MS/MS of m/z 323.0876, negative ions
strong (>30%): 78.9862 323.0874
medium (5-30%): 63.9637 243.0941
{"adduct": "[M-H]-", "candidate_formulas": "C15H17FN2O3S (+1.5 ppm), C11H21F4O2PS (+3.9 ppm), C10H12N8O5 (+5.6 ppm), C13H14F2N6S (-6.2 ppm); 74 CHNOPSFCl formulas within 10 ppm", "formula": "C15H17FN2O3S", "fragments": "243.0941 C14H12FN2O-, 78.9862 CH3O2S-, 63.9637 O2S-", "smiles": "CC(C)(CNC(=O)c1cnc2ccc(F)cc2c1)S(C)(=O)=O", "name": "6-fluoro-N-(2-methanesulfonyl-2-methylpropyl)quinoline-3-carboxamide", "instrument": "Bruker timsTOF Pro 2", "collision_energy": "20 eV", "ccs": "175.5"}
